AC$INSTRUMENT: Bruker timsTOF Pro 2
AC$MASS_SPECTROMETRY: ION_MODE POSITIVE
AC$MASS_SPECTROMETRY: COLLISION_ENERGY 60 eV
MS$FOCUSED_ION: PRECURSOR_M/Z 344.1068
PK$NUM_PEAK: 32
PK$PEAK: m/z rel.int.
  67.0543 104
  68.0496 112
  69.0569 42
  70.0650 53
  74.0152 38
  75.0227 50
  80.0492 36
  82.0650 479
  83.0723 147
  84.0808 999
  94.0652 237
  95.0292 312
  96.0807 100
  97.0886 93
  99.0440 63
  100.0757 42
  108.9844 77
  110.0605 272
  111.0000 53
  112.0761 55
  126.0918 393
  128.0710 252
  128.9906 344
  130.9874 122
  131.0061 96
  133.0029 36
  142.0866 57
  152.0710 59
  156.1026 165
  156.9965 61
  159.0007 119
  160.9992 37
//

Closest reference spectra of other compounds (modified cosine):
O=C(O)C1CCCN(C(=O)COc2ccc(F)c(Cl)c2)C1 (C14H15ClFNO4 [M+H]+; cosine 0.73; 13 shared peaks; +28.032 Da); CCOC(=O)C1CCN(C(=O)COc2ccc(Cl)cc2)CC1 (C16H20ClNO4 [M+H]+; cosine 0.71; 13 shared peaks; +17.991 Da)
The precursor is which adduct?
[M+H]+
Which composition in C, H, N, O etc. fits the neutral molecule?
C16H19ClFNO4
Please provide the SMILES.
CCOC(=O)C1CCCN(C(=O)COc2ccc(F)cc2Cl)C1
